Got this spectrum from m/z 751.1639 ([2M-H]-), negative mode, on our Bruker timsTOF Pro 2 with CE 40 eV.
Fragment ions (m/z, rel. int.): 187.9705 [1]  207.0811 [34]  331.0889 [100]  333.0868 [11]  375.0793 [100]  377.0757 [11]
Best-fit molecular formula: C15H21ClN2O5S. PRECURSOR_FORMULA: C30H41Cl2N4O10S2-. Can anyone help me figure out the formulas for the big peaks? 331.0889 C14H20ClN2O3S-; 207.0811 C7H15N2O3S-. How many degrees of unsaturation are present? 6. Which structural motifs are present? carboxylic acid; tertiary amine; sulfonamide; benzene ring; morpholine; aryl chloride. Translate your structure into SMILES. C(C(C)NS(=O)(=O)c1cc(Cl)cc(C(=O)O)c1C)N1CCOCC1.
